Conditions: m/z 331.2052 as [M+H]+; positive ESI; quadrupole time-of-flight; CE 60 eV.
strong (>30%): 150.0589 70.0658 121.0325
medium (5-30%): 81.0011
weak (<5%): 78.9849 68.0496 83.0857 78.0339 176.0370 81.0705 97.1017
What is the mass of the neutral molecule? 330.1977
Precursor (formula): C16H31N2O3S+
Q: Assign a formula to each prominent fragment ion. 150.0589 C5H12NO2S+, 121.0325 C4H9O2S+, 70.0658 C4H8N+
Give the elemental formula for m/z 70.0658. C4H8N+
Q: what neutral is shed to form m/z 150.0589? C11H19NO
Identify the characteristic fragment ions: 70.0658 = pyrrolinium (proline/pyrrolidine immonium)
What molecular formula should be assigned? C16H30N2O3S
Number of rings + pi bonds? 3
Substructure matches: urea; pyrrolidine
In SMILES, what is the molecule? CC(C)C1CCC(CNC(=O)N2CCC(S(C)(=O)=O)C2)CC1
